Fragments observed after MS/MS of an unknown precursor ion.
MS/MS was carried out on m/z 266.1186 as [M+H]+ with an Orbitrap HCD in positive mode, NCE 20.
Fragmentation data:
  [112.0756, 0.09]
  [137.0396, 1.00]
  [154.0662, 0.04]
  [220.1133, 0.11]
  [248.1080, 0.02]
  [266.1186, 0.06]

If [M+H]+ is correct, the neutral compound is 266.1186 - 1.0073 = 265.1113 Da.
Candidates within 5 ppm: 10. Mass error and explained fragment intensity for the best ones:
C14H16FNO3 -0.4 ppm, 100%
C9H17ClFN5O +2.9 ppm, 8%
C8H17FN5O2P +3.5 ppm, 12%
C17H15NO2 +3.9 ppm, 8%
C11H17F2NO4 -4.7 ppm, 17%
The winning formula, C14H16FNO3, shows a -0.4 ppm deviation and RDBE 7.
Proposed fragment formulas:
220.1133 C13H15FNO+, loss of formic acid (or H2O + CO) (CH2O2)
154.0662 C8H9FNO+, loss of C6H8O2
137.0396 C8H6FO+, loss of C6H11NO2
112.0756 C6H10NO+, loss of C8H7FO2
Putative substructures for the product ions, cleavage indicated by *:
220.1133 *C1CCC(NC(=O)c2cc(F)ccc2C)C1
154.0662 *NC(=O)c1cc(F)ccc1C
137.0396 *C(=O)c1cc(F)ccc1C
Result: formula C14H16FNO3, SMILES Cc1ccc(F)cc1C(=O)NC1CCC(C(=O)O)C1
